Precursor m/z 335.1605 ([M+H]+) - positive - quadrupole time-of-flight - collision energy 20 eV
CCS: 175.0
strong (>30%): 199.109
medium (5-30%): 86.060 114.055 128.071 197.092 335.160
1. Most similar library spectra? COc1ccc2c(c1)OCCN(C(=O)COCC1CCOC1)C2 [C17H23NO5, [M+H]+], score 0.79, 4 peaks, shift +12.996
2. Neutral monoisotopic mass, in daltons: 334.1529
3. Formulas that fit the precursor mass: C10H22N8O3S (-1.0 ppm), C17H22N2O5 (+1.1 ppm), C10H20ClFN10 (-3.8 ppm), C11H24F2N2O7 (-5.8 ppm); 50 CHNOPSFCl formulas within 10 ppm
4. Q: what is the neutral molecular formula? C17H22N2O5
5. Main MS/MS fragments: 199.109 C9H15N2O3+; 197.092 C9H13N2O3+; 128.071 C6H10NO2+; 114.055 C5H8NO2+; 86.060 C4H8NO+
6. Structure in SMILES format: COc1ccc2c(c1)OCCN(C(=O)C1CN(C(C)=O)CCO1)C2
